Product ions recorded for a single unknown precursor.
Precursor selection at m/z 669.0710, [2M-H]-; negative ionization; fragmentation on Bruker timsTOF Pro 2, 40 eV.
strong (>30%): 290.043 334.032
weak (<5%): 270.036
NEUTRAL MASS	335.0394
PRECURSOR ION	C26H29Cl2F2N2O8S2-
FRAGMENTS	334.032 C13H14ClFNO4S-, 290.043 C12H14ClFNO2S-
FORMULA	C13H15ClFNO4S
RDBE	6
GROUPS	carboxylic acid; sulfonamide; benzene ring; piperidine; aryl fluoride; aryl chloride
SMILES	CC1CCC(C(=O)O)CN1S(=O)(=O)c1cccc(Cl)c1F
